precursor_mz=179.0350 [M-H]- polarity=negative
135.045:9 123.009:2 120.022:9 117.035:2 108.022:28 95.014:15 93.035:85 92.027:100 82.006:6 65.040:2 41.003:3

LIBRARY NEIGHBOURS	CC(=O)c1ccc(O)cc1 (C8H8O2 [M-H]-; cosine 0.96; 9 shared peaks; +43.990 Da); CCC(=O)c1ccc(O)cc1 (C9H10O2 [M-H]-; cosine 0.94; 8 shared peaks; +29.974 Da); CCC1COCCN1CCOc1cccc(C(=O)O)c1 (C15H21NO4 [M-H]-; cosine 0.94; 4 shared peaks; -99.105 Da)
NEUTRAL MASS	180.0423
CANDIDATE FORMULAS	C9H8O4 (+0.1 ppm), C7H10F2OS (+1.3 ppm), C4H9ClN4O2 (+4.9 ppm)
FORMULA	C9H8O4
CLASS	Carbonyl compounds
SMILES	CC(=O)c1ccc(O)c(C(=O)O)c1
NAME	5-Acetylsalicylic acid
INSTRUMENT	Orbitrap ID-X
COLLISION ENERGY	NCE 60
